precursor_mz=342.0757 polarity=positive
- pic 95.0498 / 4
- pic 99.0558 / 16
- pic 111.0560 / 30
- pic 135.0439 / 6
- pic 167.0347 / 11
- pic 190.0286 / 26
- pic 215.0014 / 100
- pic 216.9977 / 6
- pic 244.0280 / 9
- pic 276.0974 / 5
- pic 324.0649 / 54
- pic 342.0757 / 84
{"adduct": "[M+H]+", "candidate_formulas": "C13H15N3O6S (+0.8 ppm), C11H17F2N3O3S2 (+1.4 ppm), C12H13FN5O4P (-1.5 ppm), C16H14F3NO2S (-3.8 ppm), C12H16N5O3PS (-8.0 ppm); 97 CHNOPSFCl formulas within 10 ppm", "formula": "C13H15N3O6S", "fragments": "324.0649 C13H14N3O5S+; 244.0280 C9H10NO5S+; 215.0014 C8H7O5S+; 135.0439 C8H7O2+; 111.0560 C5H7N2O+; 99.0558 C4H7N2O+; 95.0498 C6H7O+", "neutral_losses": "H2O (water) to 324.0649", "smiles": "n1c(C)noc1CCNS(=O)(=O)c1ccc(C(=O)O)cc1OC", "instrument": "Bruker timsTOF Pro 2", "collision_energy": "20 eV", "ccs": "176.7"}
